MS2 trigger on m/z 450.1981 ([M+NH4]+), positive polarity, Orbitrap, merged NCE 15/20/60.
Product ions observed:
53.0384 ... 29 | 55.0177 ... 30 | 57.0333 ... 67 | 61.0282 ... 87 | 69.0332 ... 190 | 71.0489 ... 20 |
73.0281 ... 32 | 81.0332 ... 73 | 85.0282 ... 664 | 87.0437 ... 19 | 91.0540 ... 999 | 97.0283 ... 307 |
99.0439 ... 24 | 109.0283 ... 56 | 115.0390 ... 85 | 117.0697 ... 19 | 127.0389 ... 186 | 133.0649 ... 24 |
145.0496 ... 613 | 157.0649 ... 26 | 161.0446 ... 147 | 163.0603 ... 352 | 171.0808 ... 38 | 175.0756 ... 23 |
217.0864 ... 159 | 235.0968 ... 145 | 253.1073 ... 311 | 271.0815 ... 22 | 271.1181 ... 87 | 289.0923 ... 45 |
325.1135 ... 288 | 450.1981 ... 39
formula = C19H28O11
name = Benzyl gentiobioside
smiles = OCC1OC(OCC2OC(OCc3ccccc3)C(O)C(O)C2O)C(O)C(O)C1O
